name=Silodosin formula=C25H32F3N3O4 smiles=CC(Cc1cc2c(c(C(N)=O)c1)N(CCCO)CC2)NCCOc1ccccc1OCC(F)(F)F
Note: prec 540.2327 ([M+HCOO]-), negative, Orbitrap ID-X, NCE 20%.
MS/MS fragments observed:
44.9977 ... 100
434.2075 ... 12 C25H28N3O4-
454.2130 ... 3
474.2208 ... 3 C25H30F2N3O4-
494.2258 ... 3 C25H31F3N3O4-
